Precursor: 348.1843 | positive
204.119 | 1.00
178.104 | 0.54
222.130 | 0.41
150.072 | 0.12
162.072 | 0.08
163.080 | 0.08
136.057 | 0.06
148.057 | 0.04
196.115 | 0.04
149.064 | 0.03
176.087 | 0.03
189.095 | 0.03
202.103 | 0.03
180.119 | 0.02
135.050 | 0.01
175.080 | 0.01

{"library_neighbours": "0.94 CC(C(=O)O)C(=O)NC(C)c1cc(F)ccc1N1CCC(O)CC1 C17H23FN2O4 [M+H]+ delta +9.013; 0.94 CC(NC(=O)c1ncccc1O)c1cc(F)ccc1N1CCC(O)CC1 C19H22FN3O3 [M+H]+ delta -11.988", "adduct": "[M+H]+", "candidate_formulas": "C19H26ClN3O (+1.7 ppm), C17H25N5OS (-2.8 ppm), C17H22FN5O2 (+3.7 ppm), C14H26ClF4N3 (+5.4 ppm); 38 CHNOPSFCl formulas within 10 ppm", "formula": "C17H22FN5O2", "smiles": "c1cc(N2CCC(O)CC2)c(C(C)NC(=O)Nc2cn[nH]c2)cc1F", "instrument": "Bruker timsTOF Pro 2", "collision_energy": "40 eV", "ccs": "183.7"}
